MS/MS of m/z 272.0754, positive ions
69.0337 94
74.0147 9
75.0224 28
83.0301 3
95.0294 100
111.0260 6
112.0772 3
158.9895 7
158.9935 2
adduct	[M+H]+
formula	C12H14FNO3S
fragments	111.0260 C6H7S+; 95.0294 C6H4F+; 75.0224 C6H3+; 74.0147 C6H2+; 69.0337 C4H5O+
name	N-[2-(2-fluorobenzenesulfonyl)ethyl]cyclopropanecarboxamide
smiles	O=C(NCCS(=O)(=O)c1ccccc1F)C1CC1
instrument	Bruker timsTOF Pro 2
collision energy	60 eV
ccs	154.1
